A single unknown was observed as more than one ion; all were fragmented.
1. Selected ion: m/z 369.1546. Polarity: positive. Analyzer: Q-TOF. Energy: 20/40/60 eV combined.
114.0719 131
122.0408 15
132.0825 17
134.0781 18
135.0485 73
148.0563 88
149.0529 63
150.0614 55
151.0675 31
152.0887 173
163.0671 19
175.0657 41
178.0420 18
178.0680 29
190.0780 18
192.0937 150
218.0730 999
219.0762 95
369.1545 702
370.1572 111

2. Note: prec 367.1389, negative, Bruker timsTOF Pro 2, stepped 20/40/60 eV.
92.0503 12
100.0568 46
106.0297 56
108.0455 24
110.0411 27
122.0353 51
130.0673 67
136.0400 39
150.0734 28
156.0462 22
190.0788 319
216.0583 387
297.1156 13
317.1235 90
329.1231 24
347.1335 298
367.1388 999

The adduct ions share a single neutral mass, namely 368.1473 from 369.1546 as [M+H]+, 368.1462 from 367.1389 as [M-H]-.
Formula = C17H19F3N4O2
Fragments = from the [M-H]- precursor, 347.1335 C17H17F2N4O2-, 216.0583 C11H7FN3O-, 190.0788 C10H9FN3-, 130.0673 C6H9FNO-, 122.0353 C5H4N3O-
Smiles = Cc1cc(NC(=O)N2CCC(F)(F)C(CO)C2)nn1-c1cccc(F)c1
